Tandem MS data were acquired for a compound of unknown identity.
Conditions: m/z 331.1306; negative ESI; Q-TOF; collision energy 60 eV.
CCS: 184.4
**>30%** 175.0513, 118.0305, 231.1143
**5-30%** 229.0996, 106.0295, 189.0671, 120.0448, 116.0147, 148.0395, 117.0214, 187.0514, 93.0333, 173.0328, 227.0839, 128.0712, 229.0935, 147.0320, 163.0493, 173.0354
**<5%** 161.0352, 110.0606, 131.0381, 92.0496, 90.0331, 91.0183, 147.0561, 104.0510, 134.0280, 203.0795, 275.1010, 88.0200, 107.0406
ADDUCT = [M-H]-
PRECURSOR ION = C17H19N2O5-
FORMULA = C17H20N2O5
SMILES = N1C(=O)COc2cc(C(=O)N3CCCC(C(=O)OCC)C3)ccc21
